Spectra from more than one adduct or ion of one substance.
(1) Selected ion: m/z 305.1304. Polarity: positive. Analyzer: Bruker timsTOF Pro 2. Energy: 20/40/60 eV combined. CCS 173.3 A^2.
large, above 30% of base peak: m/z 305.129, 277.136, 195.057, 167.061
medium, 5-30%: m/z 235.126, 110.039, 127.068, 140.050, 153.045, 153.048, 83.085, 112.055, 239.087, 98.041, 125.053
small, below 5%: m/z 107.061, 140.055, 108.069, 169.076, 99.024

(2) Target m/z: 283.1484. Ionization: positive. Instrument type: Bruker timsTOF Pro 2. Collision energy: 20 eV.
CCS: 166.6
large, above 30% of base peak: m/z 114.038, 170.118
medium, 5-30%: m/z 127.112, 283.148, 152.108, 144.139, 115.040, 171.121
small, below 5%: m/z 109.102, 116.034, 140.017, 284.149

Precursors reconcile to 282.1412 from 305.1304 as [M+Na]+, 282.1411 from 283.1484 as [M+H]+.
FORMULA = C14H22N2O2S
FRAGMENTS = from the [M+Na]+ precursor, 277.136 C13H22N2NaOS+; 235.126 C13H19N2S+; 153.048 C7H9N2S+; 107.061 C6H7N2+; 83.085 C6H11+
SMILES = Cc1cscc1NC(=O)NCCCC1CCCCO1
